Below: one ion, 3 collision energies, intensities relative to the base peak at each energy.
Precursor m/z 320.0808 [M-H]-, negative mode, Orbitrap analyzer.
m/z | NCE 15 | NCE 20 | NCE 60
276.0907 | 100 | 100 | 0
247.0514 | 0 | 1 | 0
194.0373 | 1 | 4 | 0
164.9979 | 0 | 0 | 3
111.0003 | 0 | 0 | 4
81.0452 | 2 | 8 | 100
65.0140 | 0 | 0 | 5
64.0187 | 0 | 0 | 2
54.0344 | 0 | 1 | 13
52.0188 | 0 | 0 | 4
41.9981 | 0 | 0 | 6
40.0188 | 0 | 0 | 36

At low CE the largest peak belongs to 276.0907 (C14H15ClN3O-); by high CE, 81.0452 (C4H5N2-) is largest.
Based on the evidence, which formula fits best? C15H16ClN3O3
Give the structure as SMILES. c1cc(C(CC)(NC(=O)c2cc(C)[nH]n2)C(=O)O)ccc1Cl
